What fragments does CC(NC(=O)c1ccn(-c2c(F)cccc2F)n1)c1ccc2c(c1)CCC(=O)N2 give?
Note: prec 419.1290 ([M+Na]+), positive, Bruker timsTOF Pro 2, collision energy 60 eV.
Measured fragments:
strong (>30%): 174.092 [C11H12NO+] 129.069
medium (5-30%): 118.066 132.083 229.076 230.077 227.060 146.096 [C10H12N+]
CCS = 211.6
